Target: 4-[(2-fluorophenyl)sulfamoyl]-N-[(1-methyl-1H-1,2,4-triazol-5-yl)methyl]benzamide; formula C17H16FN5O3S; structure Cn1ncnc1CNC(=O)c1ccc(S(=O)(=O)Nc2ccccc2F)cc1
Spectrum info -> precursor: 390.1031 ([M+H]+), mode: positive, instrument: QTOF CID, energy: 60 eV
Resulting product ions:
# mz|I(rel) [%]|annotation
76.031|19|
96.056|11|C4H6N3+
104.026|100|
111.048|7|
121.029|6|
139.054|7|
140.050|8|
159.061|6|
166.066|21|
170.053|10|
185.064|53|
214.067|15|
Ion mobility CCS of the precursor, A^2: 197.4
